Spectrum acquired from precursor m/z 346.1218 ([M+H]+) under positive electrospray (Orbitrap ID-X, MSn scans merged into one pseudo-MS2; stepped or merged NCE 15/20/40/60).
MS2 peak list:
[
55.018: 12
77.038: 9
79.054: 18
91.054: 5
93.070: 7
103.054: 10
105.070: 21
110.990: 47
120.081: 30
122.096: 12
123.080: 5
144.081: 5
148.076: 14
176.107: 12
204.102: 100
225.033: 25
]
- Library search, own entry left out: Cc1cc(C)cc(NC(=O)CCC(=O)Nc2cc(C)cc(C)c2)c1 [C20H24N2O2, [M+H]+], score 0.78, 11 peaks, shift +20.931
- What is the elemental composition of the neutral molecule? C17H19N3O3S
- Is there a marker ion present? 77.038 = phenyl
- Identify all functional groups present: amide; benzene ring; thiophene
- Molecular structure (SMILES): C(=O)(NNC(=O)CCC(=O)Nc1ccc(C)c(C)c1)c1cccs1
